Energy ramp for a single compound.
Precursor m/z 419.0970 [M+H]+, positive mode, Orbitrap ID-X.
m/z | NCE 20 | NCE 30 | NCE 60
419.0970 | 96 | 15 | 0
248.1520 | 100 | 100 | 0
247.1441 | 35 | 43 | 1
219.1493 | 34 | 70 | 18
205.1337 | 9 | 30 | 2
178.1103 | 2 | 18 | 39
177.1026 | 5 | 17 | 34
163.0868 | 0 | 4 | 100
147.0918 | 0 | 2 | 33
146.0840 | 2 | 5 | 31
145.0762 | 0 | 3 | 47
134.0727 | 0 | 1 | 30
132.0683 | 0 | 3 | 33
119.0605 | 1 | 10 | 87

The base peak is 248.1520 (C14H20N2O2+) when the collision energy is low and 163.0868 (C9H11N2O+) when it is high.
- Assigned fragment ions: 248.1520 C14H20N2O2+; 247.1441 C14H19N2O2+; 219.1493 C13H19N2O+; 205.1337 C12H17N2O+; 178.1103 C10H14N2O+; 177.1026 C10H13N2O+; 163.0868 C9H11N2O+; 147.0918 C9H11N2+
- Chemical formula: C20H23BrN2O3
- Please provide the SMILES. c1cc(Br)ccc1OC(C)(C)C(=O)Nc1ccccc1N1CCOCC1
- Identify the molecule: 2-(4-bromophenoxy)-2-methyl-N-(2-morpholin-4-ylphenyl)propanamide
